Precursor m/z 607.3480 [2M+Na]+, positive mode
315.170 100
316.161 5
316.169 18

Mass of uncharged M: 292.1787. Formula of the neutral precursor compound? C16H24N2O3. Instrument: Bruker timsTOF Pro 2. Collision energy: stepped 20/40 eV. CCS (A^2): 242.8.
